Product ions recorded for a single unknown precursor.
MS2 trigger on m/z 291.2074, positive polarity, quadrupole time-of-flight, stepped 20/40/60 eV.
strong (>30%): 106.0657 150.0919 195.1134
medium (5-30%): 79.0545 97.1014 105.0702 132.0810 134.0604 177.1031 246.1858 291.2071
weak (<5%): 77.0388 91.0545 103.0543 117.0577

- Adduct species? [M+H]+
- What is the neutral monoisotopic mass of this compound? 290.1994
- Precursor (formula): C17H27N2O2+
- Which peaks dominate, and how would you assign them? 195.1134 C10H15N2O2+, 150.0919 C9H12NO+, 106.0657 C7H8N+
- Molecular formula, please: C17H26N2O2
- Translate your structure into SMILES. CC1CCCCC1OCCNC(C(N)=O)c1ccccc1
